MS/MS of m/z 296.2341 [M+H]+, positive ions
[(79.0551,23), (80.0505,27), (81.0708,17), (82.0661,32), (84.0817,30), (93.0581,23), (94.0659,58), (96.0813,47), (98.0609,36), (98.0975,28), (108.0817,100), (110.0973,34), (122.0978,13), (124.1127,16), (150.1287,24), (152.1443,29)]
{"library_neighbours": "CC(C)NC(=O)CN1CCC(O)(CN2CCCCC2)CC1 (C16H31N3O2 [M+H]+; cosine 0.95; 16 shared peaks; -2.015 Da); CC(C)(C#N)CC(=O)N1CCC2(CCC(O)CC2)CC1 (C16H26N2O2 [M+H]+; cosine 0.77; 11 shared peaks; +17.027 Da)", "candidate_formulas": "C13H30FN3O3 (-1.0 ppm), C16H29N3O2 (+2.9 ppm), C9H26FN9O (+8.1 ppm), C11H27F2N7 (-9.4 ppm); 6 CHNOPSFCl formulas within 10 ppm", "formula": "C16H29N3O2", "precursor_ion": "C16H30N3O2+", "fragments": "108.0817 C7H10N+, 96.0813 C6H10N+, 94.0659 C6H8N+", "smiles": "O=C(CN1CCC(O)(CN2CCCCC2)CC1)NC1CC1", "instrument": "Bruker timsTOF Pro 2", "collision_energy": "60 eV", "ccs": "172.2"}
